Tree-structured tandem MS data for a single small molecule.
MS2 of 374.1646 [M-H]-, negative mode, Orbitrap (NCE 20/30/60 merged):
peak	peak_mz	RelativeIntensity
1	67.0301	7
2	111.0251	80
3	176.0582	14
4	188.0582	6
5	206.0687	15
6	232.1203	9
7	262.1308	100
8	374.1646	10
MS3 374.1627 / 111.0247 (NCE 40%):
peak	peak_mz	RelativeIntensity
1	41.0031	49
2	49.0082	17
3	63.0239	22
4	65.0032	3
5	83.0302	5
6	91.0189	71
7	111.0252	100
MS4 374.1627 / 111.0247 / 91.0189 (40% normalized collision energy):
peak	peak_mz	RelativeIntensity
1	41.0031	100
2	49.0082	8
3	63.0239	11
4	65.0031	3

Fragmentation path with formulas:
C18H21FN5O3-, minus C12H17N5O2 gives C6H4FO-, minus FH gives C6H3O-
formula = C18H22FN5O3
smiles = CC(C)(C)n1ncc2c(=O)[nH]c(NCC(O)COc3ccc(F)cc3)nc21
